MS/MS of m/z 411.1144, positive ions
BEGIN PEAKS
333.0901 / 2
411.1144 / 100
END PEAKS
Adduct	[M+H]+
Formula	C22H20Cl2N4
Smiles	C1CCCC(c2nc3c([nH]2)c(Nc2ccc(Cl)c(Cl)c2)nc2ccccc23)C1
Instrument	Orbitrap ID-X
Collision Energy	NCE 20%
